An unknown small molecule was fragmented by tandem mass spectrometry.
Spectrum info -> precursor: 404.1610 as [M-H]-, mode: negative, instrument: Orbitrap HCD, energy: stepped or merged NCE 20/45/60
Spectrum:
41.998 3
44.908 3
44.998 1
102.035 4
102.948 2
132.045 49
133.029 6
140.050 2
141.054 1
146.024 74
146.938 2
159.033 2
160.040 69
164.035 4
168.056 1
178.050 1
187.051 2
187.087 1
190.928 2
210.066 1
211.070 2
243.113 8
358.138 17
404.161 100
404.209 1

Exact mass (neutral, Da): 405.1689. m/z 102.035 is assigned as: C7H4N-. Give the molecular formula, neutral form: C23H23N3O4. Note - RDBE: 14. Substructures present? amide; lactam; imide; benzene ring. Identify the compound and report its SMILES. N1(CC(=O)Nc2ccc3c(c2)CCC(=O)N3CC(C)C)C(=O)c2ccccc2C1=O.
